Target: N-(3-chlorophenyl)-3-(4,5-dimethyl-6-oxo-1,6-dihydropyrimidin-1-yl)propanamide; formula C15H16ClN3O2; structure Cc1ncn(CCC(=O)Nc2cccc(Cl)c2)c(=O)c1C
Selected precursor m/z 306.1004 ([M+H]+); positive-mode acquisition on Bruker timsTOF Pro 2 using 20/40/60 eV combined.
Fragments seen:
125.0718 999
306.1009 733
126.0114 325
154.0061 293
179.0823 279
111.0004 244
182.0374 212
98.0607 120
99.0002 91
